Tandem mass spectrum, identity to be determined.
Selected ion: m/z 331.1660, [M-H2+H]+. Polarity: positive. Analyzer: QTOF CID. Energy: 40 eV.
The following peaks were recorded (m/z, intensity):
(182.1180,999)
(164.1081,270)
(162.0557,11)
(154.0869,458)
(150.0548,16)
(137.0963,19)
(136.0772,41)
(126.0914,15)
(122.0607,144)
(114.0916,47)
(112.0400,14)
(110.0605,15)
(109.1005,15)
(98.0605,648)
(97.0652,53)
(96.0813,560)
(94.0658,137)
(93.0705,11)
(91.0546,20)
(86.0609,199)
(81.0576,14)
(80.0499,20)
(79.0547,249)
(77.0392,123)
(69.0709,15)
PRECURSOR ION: C18H23N2O4+
FORMULA: C18H24N2O4
RDBE: 8
GROUPS: carboxylic acid, amide, benzene ring, piperidine
SMILES: CCCC(=O)N1CCCCC1C(=O)Nc1ccc(C)c(C(=O)O)c1
